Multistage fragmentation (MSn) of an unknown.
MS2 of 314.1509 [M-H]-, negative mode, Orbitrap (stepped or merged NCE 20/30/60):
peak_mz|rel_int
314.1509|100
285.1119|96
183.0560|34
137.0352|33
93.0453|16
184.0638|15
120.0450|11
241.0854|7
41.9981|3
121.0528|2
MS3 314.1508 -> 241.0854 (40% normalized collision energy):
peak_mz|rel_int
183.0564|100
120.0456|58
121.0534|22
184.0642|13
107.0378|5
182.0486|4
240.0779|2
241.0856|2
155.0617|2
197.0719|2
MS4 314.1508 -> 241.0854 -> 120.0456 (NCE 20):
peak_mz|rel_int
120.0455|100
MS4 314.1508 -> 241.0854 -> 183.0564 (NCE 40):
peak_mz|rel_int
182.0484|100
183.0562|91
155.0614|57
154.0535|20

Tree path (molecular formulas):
C17H20N3O3- -(C4H9O)-> C13H11N3O2- -(C6H5N2O)-> C7H6NO-
C17H20N3O3- -(C4H9O)-> C13H11N3O2- -(C2H4NO)-> C11H7N2O-
- MolecularFormula: C17H21N3O3
- Identify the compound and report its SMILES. CCOc1ccc(Nc2ncccc2C(=O)NCC(C)O)cc1
